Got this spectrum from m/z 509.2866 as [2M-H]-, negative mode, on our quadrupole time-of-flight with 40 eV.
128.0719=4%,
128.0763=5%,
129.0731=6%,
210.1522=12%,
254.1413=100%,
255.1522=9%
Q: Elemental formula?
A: C13H21NO4
Q: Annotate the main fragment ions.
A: 254.1413 C13H20NO4-, 210.1522 C12H20NO2-, 128.0719 C6H10NO2-
Q: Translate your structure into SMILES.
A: CC1(C(=O)O)CCN(C(=O)CC2CCOCC2)C1
